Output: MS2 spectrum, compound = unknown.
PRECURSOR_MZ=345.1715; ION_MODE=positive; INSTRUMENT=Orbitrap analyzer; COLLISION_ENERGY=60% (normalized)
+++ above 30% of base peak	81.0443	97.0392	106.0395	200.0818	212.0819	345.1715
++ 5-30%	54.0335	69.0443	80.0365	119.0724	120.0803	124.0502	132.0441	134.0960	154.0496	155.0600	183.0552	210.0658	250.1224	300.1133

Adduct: [M+H]+
Formula: C21H20N4O
Smiles: CCc1cccc(C)c1Nc1c(-c2ccccc2O)nc2cnccn12
